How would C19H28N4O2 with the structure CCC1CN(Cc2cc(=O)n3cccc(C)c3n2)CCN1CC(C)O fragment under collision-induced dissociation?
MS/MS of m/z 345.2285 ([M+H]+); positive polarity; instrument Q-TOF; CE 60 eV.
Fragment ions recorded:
Big peaks, > 30 %: 145.0764 [C9H9N2+], 173.0714 [C10H9N2O+] | Mid-size peaks, 5–30 %: 82.0654 [C5H8N+], 84.0810 [C5H10N+], 92.0499 [C6H6N+], 111.0921 [C6H11N2+], 119.0609 [C7H7N2+], 125.1075 [C7H13N2+]
